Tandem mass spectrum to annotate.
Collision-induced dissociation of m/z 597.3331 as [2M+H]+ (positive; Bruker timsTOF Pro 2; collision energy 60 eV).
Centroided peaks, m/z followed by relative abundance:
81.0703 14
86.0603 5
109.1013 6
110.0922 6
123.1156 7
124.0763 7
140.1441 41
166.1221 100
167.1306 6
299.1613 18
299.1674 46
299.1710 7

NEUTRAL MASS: 298.1605
PRECURSOR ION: C28H41F4N8O2+
FRAGMENTS: 299.1674 C14H21F2N4O+, 166.1221 C10H16NO+, 140.1441 C9H18N+
FORMULA: C14H20F2N4O
RDBE: 6
GROUPS: urea; piperidine; pyrazole
SMILES: O=C(Nc1cnn(C(F)F)c1)N1CCC2(CCCC2)CC1
NAME: N-[1-(difluoromethyl)-1H-pyrazol-4-yl]-8-azaspiro[4.5]decane-8-carboxamide
